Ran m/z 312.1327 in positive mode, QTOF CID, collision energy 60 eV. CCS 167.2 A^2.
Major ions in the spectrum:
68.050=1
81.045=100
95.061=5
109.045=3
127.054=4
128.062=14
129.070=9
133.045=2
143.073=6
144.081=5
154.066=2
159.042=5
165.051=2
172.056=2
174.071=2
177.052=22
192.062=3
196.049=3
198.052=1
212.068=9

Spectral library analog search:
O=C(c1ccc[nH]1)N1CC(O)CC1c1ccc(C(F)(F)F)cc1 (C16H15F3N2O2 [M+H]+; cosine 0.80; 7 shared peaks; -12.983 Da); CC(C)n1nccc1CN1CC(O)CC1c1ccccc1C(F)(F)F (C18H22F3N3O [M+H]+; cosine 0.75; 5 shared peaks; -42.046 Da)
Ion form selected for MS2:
[M+H]+
Based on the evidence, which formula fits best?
C15H16F3N3O
Name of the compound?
1-[(1H-pyrazol-3-yl)methyl]-5-[3-(trifluoromethyl)phenyl]pyrrolidin-3-ol
What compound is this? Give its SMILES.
OC1CC(c2cccc(C(F)(F)F)c2)N(Cc2cc[nH]n2)C1
